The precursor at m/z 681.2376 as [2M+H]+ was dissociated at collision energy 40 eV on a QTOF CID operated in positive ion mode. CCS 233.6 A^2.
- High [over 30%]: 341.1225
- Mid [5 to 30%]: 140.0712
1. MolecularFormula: C15H15F3N4O2
2. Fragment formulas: 341.1225 C15H16F3N4O2+
3. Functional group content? amide, lactam, benzene ring, pyrazole, trifluoromethyl
4. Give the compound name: 1-methyl-2-oxo-N-[4-(trifluoromethyl)-1H-indazol-6-yl]piperidine-4-carboxamide
5. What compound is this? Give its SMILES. CN1CCC(C(=O)Nc2cc(C(F)(F)F)c3cn[nH]c3c2)CC1=O
